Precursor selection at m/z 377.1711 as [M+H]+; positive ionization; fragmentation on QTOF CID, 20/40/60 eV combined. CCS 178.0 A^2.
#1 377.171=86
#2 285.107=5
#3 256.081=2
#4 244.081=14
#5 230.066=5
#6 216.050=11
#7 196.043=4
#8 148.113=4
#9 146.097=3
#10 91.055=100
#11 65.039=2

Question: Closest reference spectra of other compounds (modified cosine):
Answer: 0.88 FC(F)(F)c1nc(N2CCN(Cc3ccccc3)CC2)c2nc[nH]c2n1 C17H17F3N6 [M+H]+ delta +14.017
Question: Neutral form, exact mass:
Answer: 376.1623
Question: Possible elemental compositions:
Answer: C18H19F3N6 (+4.0 ppm), C20H25FN2O2S (+4.6 ppm), C13H29ClN2O8 (+6.9 ppm), C14H30F2N2O3S2 (-7.4 ppm); 98 CHNOPSFCl formulas within 10 ppm
Question: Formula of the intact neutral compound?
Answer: C18H19F3N6
Question: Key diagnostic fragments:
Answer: 91.055 = benzyl/tropylium
Question: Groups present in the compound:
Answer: tertiary amine; benzene ring; imidazole; pyrimidine; trifluoromethyl
Question: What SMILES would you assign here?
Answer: FC(F)(F)c1nc(N2CCCN(Cc3ccccc3)CC2)c2nc[nH]c2n1
Question: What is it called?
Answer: 6-(4-benzyl-1,4-diazepan-1-yl)-2-(trifluoromethyl)-9H-purine
